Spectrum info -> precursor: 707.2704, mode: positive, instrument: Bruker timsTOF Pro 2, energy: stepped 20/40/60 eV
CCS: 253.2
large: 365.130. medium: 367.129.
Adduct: [2M+Na]+
Formula: C19H22N2O2S
Fragments: 365.130 C19H22N2NaO2S+
